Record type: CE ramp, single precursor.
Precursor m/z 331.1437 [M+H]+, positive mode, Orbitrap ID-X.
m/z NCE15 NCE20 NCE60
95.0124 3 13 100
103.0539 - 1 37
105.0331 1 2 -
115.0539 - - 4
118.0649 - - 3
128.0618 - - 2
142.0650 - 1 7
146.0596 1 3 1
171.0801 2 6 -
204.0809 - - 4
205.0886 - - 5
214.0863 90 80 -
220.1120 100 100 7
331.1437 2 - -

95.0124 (C5H3O2+) becomes the base peak at high energy, while 220.1120 (C16H14N+) holds that role at low energy.
1. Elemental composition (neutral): C21H18N2O2
2. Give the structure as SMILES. N(CC(c1ccccc1)c1c[nH]c2ccccc12)C(=O)c1ccco1
